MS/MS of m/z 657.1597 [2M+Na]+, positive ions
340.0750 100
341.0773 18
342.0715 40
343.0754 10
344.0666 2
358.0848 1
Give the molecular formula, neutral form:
C14H20ClNO3S
Instrument:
Bruker timsTOF Pro 2
Energy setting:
40 eV
CCS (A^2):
261.9
